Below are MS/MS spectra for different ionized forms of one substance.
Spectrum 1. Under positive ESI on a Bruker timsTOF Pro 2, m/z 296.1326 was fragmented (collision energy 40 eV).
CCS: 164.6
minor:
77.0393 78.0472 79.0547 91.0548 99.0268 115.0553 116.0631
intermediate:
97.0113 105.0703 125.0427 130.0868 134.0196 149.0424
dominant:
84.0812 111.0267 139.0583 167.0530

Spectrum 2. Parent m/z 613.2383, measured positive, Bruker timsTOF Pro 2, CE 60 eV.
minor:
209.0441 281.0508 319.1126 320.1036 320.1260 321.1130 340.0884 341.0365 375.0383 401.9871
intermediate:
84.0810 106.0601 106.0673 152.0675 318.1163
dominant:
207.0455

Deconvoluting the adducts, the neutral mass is 295.1253 from 296.1326 as [M+H]+; 295.1245 from 613.2383 as [2M+Na]+.
FORMULA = C15H21NO3S
FRAGMENTS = from the [M+H]+ precursor, 167.0530 C9H11OS+, 149.0424 C9H9S+, 139.0583 C8H11S+, 111.0267 C6H7S+, 84.0812 C5H10N+
SMILES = Cc1ccc(CCCC(=O)N2CCCCC2C(=O)O)s1
NAME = (2R)-1-[4-(5-methylthiophen-2-yl)butanoyl]piperidine-2-carboxylic acid
